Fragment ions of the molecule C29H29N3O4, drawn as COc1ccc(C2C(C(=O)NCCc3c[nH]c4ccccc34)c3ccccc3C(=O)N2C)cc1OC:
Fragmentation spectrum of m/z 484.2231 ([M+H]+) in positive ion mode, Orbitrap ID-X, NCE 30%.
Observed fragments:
324.123 : 9% (C19H18NO4+), 310.107 : 5% (C18H16NO4+), 298.144 : 4% (C18H20NO3+), 293.081 : 100% (C18H13O4+), 267.101 : 6% (C17H15O3+), 180.102 : 24% (C10H14NO2+), 144.081 : 29% (C10H10N+)
